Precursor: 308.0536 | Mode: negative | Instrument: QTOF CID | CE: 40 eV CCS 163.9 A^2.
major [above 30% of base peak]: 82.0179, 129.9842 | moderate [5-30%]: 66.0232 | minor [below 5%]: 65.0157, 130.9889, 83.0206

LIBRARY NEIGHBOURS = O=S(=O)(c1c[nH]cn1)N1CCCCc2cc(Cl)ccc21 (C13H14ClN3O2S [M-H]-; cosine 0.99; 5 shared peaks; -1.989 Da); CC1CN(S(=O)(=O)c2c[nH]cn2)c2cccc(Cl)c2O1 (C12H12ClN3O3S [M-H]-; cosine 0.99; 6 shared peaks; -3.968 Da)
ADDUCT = [M-H]-
NEUTRAL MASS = 309.0606
FORMULA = C13H15N3O2S2
FRAGMENTS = 129.9842 C3H2N2O2S-, 66.0232 C3H2N2-, 65.0157 C3HN2-
GROUPS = aniline nitrogen, sulfonamide, thioether, benzene ring, imidazole
SMILES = c1[nH]cnc1S(=O)(=O)N1c2ccccc2SC(C)C1C
